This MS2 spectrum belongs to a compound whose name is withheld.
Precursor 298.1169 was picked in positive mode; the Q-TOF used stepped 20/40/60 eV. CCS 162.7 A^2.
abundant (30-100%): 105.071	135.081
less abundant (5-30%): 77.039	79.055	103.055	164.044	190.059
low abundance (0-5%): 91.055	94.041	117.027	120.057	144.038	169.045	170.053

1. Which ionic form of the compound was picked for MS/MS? [M+H]+
2. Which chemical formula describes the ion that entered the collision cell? C14H15F3N3O+
3. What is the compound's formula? C14H14F3N3O
4. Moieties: methoxy; aniline nitrogen; benzene ring; pyrimidine; trifluoromethyl
5. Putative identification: N-[1-(2-methoxyphenyl)ethyl]-4-(trifluoromethyl)pyrimidin-2-amine
6. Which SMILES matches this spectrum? COc1ccccc1C(C)Nc1nccc(C(F)(F)F)n1
